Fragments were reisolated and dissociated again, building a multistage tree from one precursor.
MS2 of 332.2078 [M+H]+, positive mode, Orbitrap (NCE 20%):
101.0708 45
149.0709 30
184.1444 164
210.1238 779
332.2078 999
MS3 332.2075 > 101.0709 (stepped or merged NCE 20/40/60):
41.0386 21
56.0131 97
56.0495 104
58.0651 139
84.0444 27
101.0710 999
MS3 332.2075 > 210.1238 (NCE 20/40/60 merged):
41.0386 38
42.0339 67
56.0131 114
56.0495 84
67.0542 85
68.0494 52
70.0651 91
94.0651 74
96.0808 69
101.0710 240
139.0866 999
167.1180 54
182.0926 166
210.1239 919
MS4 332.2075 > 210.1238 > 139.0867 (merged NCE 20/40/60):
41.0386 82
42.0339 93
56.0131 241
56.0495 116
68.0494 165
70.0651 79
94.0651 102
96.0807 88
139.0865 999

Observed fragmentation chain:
C17H26N5O2+ -(C13H17N3O)-> C4H9N2O+
C17H26N5O2+ -(C7H10N2)-> C10H16N3O2+ -(C3H5NO)-> C7H11N2O+
Which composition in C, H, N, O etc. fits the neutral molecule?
C17H25N5O2
Deduced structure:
c1cnc(C)c(CNC(=O)N2CCC(N3CCCNC3=O)CC2)c1
